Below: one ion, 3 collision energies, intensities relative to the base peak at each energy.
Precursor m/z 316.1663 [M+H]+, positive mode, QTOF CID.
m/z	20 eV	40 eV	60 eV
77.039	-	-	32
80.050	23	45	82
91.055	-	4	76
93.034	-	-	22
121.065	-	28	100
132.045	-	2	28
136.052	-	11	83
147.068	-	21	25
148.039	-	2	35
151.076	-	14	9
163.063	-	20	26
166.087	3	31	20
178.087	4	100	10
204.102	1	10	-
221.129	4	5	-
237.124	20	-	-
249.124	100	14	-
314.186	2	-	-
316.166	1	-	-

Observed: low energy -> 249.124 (C13H17N2O3+) base peak; high energy -> 121.065 (C8H9O+) base peak.
Propose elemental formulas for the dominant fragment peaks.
249.124 C13H17N2O3+, 237.124 C12H17N2O3+, 204.102 C12H14NO2+, 178.087 C10H12NO2+, 166.087 C9H12NO2+, 163.063 C9H9NO2+, 151.076 C9H11O2+, 148.039 C8H6NO2+
MolecularFormula:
C17H21N3O3
Structure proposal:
COc1cc(OC)cc(N2CCC(NCc3ccc[nH]3)C2=O)c1
Compound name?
1-(3,5-dimethoxyphenyl)-3-{[(1H-pyrrol-2-yl)methyl]amino}pyrrolidin-2-one
